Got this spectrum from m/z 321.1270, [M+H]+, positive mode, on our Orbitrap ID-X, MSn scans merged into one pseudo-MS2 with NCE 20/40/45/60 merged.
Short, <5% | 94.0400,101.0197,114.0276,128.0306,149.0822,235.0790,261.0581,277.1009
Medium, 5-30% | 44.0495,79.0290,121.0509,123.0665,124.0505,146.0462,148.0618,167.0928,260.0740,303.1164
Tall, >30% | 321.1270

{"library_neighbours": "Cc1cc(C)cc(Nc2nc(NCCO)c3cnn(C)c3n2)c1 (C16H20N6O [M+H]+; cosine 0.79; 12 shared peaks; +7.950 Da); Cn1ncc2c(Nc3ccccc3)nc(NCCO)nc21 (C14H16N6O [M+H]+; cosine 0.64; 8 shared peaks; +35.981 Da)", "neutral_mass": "320.1197", "candidate_formulas": "C14H14F2N6O (0.0 ppm), C11H23F2O6P (-1.0 ppm), C11H21ClN6OS (+3.5 ppm), C10H23Cl2FN4O2 (+4.7 ppm); 30 CHNOPSFCl formulas within 5 ppm", "formula": "C14H14F2N6O", "fragments": "303.1164 C14H13F2N6+; 260.0740 C12H8F2N5+; 148.0618 C6H6N5+; 146.0462 C6H4N5+; 44.0495 C2H6N+", "smiles": "Cn1ncc2c(NCCO)nc(Nc3ccc(F)c(F)c3)nc21"}
